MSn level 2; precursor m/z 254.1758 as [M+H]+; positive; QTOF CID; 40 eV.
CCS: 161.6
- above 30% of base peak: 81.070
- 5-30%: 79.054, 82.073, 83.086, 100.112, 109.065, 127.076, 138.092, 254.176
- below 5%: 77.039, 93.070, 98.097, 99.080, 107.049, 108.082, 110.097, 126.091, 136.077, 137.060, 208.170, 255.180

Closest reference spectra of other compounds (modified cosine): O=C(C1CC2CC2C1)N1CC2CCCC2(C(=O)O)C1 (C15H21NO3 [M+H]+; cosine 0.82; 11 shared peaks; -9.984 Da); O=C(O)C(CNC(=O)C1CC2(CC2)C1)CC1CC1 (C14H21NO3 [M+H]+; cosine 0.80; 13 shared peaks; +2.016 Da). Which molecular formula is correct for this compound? C14H23NO3. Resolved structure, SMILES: CC1CC(C)N(C(=O)C2CCC(C(=O)O)CC2)C1. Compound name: 4-(2,4-dimethylpyrrolidine-1-carbonyl)cyclohexane-1-carboxylic acid.
